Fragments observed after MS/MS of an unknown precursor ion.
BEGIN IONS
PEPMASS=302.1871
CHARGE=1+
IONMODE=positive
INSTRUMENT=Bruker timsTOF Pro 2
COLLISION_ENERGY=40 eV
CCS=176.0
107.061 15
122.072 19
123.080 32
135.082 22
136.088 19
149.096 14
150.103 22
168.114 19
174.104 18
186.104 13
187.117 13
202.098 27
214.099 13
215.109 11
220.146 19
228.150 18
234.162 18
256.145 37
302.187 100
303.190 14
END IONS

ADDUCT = [M+H]+
FORMULA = C17H23N3O2
SMILES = CCOCc1nc(C)cc(N2CCCCC2c2ccco2)n1
NAME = 2-(ethoxymethyl)-4-[2-(furan-2-yl)piperidin-1-yl]-6-methylpyrimidine
